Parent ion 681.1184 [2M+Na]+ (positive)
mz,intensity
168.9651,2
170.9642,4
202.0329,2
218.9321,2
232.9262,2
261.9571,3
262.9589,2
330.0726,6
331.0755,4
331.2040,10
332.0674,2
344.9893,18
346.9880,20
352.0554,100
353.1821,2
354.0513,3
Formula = C16H15N3OS2
Fragments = 352.0554 C16H15N3NaOS2+
Smiles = Cc1nc(-c2cccc(C(=O)NC(C)c3nccs3)c2)cs1
Instrument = Bruker timsTOF Pro 2
Collision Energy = stepped 20/40/60 eV
Ccs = 239.4
